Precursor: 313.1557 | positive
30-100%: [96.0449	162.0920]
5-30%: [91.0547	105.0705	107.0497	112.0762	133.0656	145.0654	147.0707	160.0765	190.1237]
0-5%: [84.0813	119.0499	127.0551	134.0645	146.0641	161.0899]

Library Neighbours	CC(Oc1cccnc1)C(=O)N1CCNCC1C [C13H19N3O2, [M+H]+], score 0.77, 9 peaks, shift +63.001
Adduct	[M+H]+
Formula	C18H20N2O3
Fragments	162.0920 C10H12NO+, 133.0656 C9H9O+, 112.0762 C6H10NO+, 105.0705 C8H9+, 96.0449 C5H6NO+
Diagnostic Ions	91.0547 = benzyl/tropylium
Name	1-(3-methyl-2,3,4,5-tetrahydro-1,4-benzoxazepin-4-yl)-2-(pyridin-3-yloxy)propan-1-one
Smiles	CC(Oc1cccnc1)C(=O)N1Cc2ccccc2OCC1C
Instrument	Bruker timsTOF Pro 2
Collision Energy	40 eV
Ccs	166.3
